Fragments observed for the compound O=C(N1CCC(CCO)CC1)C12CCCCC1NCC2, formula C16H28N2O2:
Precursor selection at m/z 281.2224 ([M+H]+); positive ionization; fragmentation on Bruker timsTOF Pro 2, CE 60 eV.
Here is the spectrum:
high (30-100%): 124.1129 [C8H14N+], 95.0860 [C7H11+] | mid (5-30%): 122.0967 [C8H12N+], 96.0817 [C6H10N+], 82.0655 [C5H8N+], 79.0543 [C6H7+], 67.0548 [C5H7+]
Ion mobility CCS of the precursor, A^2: 171.1
